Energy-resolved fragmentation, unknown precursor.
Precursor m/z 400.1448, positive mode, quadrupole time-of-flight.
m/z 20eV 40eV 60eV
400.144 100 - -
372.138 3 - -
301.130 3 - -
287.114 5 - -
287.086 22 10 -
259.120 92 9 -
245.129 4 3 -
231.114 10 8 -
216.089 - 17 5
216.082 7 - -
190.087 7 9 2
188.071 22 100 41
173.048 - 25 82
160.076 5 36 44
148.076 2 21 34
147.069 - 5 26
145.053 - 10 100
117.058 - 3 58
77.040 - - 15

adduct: [M+H]+
fragments: 259.120 C13H15N4O2+, 77.040 C6H5+
formula: C19H21N5O3S
name: 4-[1-(4-methoxyphenyl)-5-methyl-1H-1,2,3-triazole-4-carbonyl]-3-(4-methyl-1,3-thiazol-2-yl)morpholine
smiles: COc1ccc(-n2nnc(C(=O)N3CCOCC3c3nc(C)cs3)c2C)cc1
